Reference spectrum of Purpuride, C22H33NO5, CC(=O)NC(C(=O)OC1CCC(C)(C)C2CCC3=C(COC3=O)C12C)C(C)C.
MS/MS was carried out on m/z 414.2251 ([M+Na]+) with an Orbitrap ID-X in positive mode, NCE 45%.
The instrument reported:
- strong (>30%): 182.0789 [C7H13NNaO3+]; 74.0597 [C3H8NO+]; 120.0655; 255.1358 [C15H20NaO2+]; 102.0547 [C4H8NO2+]
- medium (5-30%): 56.0493 [C3H6N+]
